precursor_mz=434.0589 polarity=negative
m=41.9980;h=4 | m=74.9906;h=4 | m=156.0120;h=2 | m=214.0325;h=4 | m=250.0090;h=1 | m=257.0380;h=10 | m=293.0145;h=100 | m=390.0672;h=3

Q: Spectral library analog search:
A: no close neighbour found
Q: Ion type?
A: [M-H]-
Q: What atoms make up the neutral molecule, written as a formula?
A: C19H18ClN3O5S
Q: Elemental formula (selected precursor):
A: C19H17ClN3O5S-
Q: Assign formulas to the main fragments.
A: 390.0672 C18H17ClN3O3S-, 293.0145 C13H10ClN2O2S-, 41.9980 CNO-
Q: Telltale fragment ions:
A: 41.9980 = cyanate
Q: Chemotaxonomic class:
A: Carboxylic acids and derivatives / Amino acids, peptides, and analogues
Q: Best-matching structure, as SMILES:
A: Cc1onc(-c2ccccc2Cl)c1C(=O)NC1C(=O)N2C1SC(C)(C)C2C(=O)O
Q: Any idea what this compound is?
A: cloxacillin
Q: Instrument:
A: Orbitrap ID-X
Q: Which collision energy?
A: NCE 20%
